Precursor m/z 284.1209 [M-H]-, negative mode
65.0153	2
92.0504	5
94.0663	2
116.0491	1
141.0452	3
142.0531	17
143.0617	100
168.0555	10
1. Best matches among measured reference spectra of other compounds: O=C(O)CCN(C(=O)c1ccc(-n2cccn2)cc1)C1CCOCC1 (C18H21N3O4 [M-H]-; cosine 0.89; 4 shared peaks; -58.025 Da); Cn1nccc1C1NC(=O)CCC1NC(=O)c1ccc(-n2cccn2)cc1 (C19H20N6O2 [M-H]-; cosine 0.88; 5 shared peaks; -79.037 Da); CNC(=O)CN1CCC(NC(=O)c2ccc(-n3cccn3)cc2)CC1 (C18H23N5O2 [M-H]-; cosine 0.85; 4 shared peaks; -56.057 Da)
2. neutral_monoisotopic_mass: 285.1277
3. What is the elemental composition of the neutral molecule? C16H16FN3O
4. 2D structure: O=C(c1c[nH]c(-c2ccccc2)n1)N1CC2C(CF)C2C1
5. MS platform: Bruker timsTOF Pro 2
6. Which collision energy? 60 eV
7. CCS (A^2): 171.7
